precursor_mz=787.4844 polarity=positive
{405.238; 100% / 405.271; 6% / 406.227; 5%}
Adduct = [2M+Na]+
Neutral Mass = 382.2481
Formula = C21H30N6O
Instrument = Bruker timsTOF Pro 2
Collision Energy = 60 eV
Ccs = 277.2
